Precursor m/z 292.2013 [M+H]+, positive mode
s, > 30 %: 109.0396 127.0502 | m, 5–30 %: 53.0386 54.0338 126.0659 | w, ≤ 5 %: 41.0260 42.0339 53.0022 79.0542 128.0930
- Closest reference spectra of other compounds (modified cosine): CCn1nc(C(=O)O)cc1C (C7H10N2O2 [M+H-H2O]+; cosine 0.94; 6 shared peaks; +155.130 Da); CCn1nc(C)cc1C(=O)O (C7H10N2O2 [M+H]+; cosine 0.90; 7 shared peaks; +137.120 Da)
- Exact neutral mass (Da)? 291.1947
- What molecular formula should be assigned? C16H25N3O2
- Give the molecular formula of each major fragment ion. 126.0659 C5H8N3O+; 109.0396 C5H5N2O+; 79.0542 C6H7+; 54.0338 C3H4N+; 53.0386 C4H5+; 53.0022 C3HO+
- Any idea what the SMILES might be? CCC(CC)n1nc(C)cc1C(=O)NC1C=CC(CO)C1
- MS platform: Orbitrap ID-X, MSn scans merged into one pseudo-MS2
- Collision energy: stepped or merged NCE 20/30/40/60
